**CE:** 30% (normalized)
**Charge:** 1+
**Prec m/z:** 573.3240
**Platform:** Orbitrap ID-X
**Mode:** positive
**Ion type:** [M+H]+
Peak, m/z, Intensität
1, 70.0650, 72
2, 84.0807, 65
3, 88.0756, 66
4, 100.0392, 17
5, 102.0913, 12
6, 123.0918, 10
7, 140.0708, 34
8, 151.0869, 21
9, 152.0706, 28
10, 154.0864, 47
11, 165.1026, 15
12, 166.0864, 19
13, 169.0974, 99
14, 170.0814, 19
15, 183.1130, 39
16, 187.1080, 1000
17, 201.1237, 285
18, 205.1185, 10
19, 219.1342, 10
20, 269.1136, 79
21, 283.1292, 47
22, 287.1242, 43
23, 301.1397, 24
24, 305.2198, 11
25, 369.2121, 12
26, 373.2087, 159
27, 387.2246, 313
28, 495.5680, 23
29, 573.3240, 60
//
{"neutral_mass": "572.3170", "formula": "C25H44N6O9", "class": "Phenylpropanoids and polyketides > Macrolactams", "np_class": "Amino acids and Peptides / Oligopeptides / Cyclic peptides", "groups": "lactam", "smiles": "O=C1CCC(=O)N(O)CCCCCNC(=O)CCC(=O)N(O)CCCCNC(=O)CCC(=O)N(O)CCCCN1", "name": "Desferrioxamine X1", "reported_from": "Streptomyces olivaceus"}
